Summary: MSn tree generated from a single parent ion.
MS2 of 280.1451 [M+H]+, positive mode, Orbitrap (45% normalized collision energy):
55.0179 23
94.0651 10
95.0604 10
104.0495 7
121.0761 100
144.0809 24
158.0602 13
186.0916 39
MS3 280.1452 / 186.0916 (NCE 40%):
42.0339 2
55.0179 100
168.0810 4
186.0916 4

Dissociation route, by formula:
C17H18N3O+, minus C5H6N2 gives C12H12NO+
{"formula": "C17H17N3O", "class": "Indoles and derivatives / N-alkylindoles", "name": "Ramosetron", "smiles": "Cn1cc(C(=O)C2CCc3nc[nH]c3C2)c2ccccc21"}
